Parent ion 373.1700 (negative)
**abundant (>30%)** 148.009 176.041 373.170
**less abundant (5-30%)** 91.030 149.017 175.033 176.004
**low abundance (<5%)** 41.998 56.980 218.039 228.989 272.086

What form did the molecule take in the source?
[M-H]-
Formula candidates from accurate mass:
C15H31FO7S (-0.5 ppm), C16H30ClF3N2S (+0.7 ppm), C19H26N4O2S (-1.0 ppm), C16H33ClFO4P (-4.3 ppm), C19H23FN4O3 (+5.0 ppm); 40 CHNOPSFCl formulas within 5 ppm
Composition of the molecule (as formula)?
C19H26N4O2S
Assigned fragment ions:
176.004 C8H4N2OS-, 149.017 C7H5N2S-, 148.009 C7H4N2S-, 41.998 CNO-
Contained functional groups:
amide; tertiary amine; morpholine; thiophene; pyrazole
Give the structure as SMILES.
CC(NC(=O)c1ccc(-c2ccn[nH]2)s1)C1(N2CCOCC2)CCCC1
Instrument:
Orbitrap ID-X
Which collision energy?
merged NCE 20/45/60
